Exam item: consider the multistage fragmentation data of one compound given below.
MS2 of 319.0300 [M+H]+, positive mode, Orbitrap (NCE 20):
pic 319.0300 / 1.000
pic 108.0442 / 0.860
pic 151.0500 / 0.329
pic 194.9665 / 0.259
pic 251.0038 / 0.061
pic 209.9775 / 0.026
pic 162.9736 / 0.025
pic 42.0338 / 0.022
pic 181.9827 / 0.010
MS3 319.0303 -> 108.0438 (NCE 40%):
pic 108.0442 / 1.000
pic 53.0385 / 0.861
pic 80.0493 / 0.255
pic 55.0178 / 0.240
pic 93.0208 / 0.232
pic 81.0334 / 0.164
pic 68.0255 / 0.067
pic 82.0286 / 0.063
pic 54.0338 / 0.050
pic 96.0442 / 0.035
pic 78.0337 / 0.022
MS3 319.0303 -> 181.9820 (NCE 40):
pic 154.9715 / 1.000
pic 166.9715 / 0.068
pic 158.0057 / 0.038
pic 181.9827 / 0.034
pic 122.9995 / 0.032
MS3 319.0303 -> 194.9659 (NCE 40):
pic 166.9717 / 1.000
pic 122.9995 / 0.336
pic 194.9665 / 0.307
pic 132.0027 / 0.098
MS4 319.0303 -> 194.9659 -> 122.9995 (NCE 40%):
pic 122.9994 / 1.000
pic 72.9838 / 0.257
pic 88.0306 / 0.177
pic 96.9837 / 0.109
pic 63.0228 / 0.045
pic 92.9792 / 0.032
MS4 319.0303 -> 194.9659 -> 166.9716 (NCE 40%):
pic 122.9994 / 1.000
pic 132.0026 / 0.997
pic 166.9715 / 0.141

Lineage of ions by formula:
C15H12ClN2O2S+ -(C9H6ClNOS)-> C6H6NO+
C15H12ClN2O2S+ -(C7H7NO2)-> C8H5ClNS+
C15H12ClN2O2S+ -(C6H8N2O)-> C9H4ClOS+ -(CO)-> C8H4ClS+
formula	C15H11ClN2O2S
smiles	CC(=NNC(=O)c1sc2ccccc2c1Cl)c1ccco1
name	3-chloro-N'-[1-(2-furyl)ethylidene]-1-benzothiophene-2-carbohydrazide
